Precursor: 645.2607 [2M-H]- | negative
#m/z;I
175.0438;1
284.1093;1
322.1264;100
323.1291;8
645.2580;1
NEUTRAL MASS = 323.1333
FORMULA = C17H19F2NO3
PRECURSOR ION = C34H37F4N2O6-
FRAGMENTS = 322.1264 C17H18F2NO3-
SMILES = O=C(O)C1CCC(NC(=O)C2CC2c2cccc(F)c2F)CC1
INSTRUMENT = Bruker timsTOF Pro 2
COLLISION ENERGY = stepped 20/40/60 eV
CCS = 257.6
